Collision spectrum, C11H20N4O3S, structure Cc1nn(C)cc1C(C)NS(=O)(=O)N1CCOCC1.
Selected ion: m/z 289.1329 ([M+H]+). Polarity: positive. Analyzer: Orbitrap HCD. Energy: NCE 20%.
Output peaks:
**++ [5-30%]** 84.0444 [C4H6NO+]	88.0757 [C4H10NO+]	97.0760 [C5H9N2+]	193.0643 [C6H13N2O3S+]
**+++ [30-100%]** 123.0917 [C7H11N2+]	202.0646 [C7H12N3O2S+]	289.1333 [C11H21N4O3S+]
